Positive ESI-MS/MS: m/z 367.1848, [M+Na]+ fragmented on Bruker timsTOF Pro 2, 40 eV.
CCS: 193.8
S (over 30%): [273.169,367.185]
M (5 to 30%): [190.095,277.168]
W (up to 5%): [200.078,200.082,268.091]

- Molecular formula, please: C17H24N6O2
- Tentative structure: CC(C)N(C)c1cnn(C2CCCN(C(=O)c3cc[nH]n3)C2)c(=O)c1
